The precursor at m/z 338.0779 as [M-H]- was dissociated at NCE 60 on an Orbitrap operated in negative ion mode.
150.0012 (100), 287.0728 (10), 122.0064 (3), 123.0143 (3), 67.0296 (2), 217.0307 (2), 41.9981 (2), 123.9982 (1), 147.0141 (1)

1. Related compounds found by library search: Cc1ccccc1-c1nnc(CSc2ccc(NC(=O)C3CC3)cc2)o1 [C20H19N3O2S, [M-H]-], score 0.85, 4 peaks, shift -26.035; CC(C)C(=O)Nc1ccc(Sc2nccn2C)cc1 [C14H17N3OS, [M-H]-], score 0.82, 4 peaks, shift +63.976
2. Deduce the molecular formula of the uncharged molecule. C15H15F2N3O2S
3. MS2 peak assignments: 287.0728 C14H13N3O2S-, 150.0012 C7H4NOS-
4. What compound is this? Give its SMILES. O=C(Nc1ccc(SC(F)F)cc1)c1cc2n(n1)CCCC2O
